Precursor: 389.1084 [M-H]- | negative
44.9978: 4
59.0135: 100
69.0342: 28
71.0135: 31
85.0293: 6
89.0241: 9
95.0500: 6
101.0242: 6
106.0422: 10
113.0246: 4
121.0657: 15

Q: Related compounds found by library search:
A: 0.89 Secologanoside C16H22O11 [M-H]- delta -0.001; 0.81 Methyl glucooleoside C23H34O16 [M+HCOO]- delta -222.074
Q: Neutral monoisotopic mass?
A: 390.1162
Q: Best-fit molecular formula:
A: C16H22O11
Q: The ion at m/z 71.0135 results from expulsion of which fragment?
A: C13H18O9
Q: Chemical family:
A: Organooxygen compounds
Q: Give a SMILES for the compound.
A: C1(OC2OC=C(C(=O)O)C3CC(=O)OC(C)C23)OC(CO)C(O)C(O)C1O
Q: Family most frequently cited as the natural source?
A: Oleaceae
Q: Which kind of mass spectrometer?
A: Orbitrap ID-X
Q: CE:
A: NCE 60
